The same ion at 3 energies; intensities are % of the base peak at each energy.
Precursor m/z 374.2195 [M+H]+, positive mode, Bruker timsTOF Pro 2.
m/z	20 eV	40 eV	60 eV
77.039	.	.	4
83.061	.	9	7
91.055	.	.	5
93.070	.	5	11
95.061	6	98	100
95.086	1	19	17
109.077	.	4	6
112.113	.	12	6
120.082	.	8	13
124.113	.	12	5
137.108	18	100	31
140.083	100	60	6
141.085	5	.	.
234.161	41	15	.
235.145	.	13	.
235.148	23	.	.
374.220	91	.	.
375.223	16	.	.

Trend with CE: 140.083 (C6H10N3O+) dominant early, 95.061 (C5H7N2+) dominant late.
fragments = 235.145 C13H19N2O2+, 234.161 C13H20N3O+, 140.083 C6H10N3O+, 137.108 C8H13N2+, 124.113 C8H14N+, 120.082 C8H10N+, 112.113 C7H14N+, 95.086 C7H11+
formula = C19H27N5O3
smiles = Cc1cnn(CC(=O)NC2(c3noc(C4CCOC4)n3)CCCCCC2)c1
